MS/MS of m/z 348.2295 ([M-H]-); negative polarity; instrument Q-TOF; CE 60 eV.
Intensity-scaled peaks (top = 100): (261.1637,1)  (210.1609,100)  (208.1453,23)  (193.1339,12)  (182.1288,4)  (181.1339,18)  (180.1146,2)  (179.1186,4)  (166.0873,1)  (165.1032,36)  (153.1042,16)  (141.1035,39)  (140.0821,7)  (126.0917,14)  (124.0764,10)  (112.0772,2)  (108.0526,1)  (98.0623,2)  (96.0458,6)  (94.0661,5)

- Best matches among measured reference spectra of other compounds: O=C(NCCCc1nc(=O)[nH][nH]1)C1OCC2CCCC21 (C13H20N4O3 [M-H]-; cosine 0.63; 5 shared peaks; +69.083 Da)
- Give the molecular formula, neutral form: C19H31N3O3
- Enter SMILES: CC(=O)NC(CC1CCC1)C(=O)NC1CCN(C(=O)CC2CCC2)C1
